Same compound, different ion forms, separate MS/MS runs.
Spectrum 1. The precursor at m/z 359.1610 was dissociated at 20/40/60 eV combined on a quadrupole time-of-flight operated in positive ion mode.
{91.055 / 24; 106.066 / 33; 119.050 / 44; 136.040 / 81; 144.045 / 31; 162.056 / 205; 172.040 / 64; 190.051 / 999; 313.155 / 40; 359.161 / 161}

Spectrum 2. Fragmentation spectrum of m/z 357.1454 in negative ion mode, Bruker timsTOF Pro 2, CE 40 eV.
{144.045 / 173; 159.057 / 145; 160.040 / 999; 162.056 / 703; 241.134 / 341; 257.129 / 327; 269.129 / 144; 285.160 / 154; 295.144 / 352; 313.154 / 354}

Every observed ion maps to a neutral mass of 358.1537 from 359.1610 as [M+H]+, 358.1527 from 357.1454 as [M-H]-.
Formula	C19H22N2O5
Fragments	from the [M-H]- precursor, 313.154 C18H21N2O3-, 295.144 C18H19N2O2-, 241.134 C15H17N2O-, 162.056 C9H8NO2-, 160.040 C9H6NO2-
Smiles	CC1Oc2c(cccc2C(=O)N2C(C(=O)O)CC3CCCCC32)NC1=O
Name	1-(2-methyl-3-oxo-3,4-dihydro-2H-1,4-benzoxazine-8-carbonyl)-octahydro-1H-indole-2-carboxylic acid
